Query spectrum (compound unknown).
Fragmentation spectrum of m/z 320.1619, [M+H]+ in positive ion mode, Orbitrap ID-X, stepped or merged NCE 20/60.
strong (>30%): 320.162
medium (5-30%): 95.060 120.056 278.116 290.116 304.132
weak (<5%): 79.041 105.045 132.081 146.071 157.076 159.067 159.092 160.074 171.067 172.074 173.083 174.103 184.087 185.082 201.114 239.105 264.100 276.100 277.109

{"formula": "C17H17N7", "class": "Organoheterocyclic compounds > Diazines > Pyrimidines and pyrimidine derivatives", "smiles": "c1(Nc2nccc(-c3cnc(N)nc3CC3CC3)n2)ccncc1", "name": "Pik-iii"}
